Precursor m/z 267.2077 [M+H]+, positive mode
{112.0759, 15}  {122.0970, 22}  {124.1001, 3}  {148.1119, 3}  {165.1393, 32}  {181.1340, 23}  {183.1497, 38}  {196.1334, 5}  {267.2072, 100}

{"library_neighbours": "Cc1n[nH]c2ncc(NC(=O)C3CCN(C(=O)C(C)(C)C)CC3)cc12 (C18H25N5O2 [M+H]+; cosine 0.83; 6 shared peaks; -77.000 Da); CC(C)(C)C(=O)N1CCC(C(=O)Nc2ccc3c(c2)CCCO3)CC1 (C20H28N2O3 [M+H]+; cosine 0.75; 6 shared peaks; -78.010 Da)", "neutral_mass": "266.1994", "formula": "C15H26N2O2", "groups": "amide, piperidine", "smiles": "CC(C)(C)C(=O)N1CCC(C(=O)NCC2CC2)CC1", "name": "N-(cyclopropylmethyl)-1-(2,2-dimethylpropanoyl)piperidine-4-carboxamide", "instrument": "Bruker timsTOF Pro 2", "collision_energy": "20 eV", "ccs": "165.9"}
